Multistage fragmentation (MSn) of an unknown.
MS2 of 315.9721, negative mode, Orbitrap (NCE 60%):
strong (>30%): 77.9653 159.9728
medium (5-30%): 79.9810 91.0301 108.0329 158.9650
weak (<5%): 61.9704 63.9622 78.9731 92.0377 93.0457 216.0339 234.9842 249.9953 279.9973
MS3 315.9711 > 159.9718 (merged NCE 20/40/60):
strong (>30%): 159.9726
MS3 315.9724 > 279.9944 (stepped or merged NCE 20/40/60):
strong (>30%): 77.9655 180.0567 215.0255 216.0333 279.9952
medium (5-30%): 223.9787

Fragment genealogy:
C11H8Cl2N3O2S- -(C5H4N2O2S)-> C6H4Cl2N-
C11H8Cl2N3O2S- -(ClH)-> C11H7ClN3O2S-
1. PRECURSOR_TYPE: [M-H]-
2. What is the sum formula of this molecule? C11H9Cl2N3O2S
3. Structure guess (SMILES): NS(=O)(=O)c1cccnc1Nc1cccc(Cl)c1Cl
